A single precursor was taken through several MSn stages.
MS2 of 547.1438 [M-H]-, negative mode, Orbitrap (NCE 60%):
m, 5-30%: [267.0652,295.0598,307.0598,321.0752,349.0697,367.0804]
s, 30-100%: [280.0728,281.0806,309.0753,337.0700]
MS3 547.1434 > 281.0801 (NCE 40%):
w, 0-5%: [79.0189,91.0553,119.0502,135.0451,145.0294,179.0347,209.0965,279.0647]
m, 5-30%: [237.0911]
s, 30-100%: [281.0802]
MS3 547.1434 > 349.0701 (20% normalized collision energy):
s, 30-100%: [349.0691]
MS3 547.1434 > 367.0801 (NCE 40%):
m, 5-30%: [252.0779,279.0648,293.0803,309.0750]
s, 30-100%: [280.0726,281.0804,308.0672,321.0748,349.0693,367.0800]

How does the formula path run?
C26H27O13- -(C9H14O9)-> C17H13O4-
C26H27O13- -(C6H14O7)-> C20H13O6-
C26H27O13- -(C6H12O6)-> C20H15O7-
Which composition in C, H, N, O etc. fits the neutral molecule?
C26H28O13
Resolved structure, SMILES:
C1(O)COC(c2c(O)c(C3OC(CO)C(O)C(O)C3O)c(O)c3c(=O)cc(-c4ccccc4)oc23)C(O)C1O
Compound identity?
Chrysin 6-C-glucoside 8-C-arabinoside
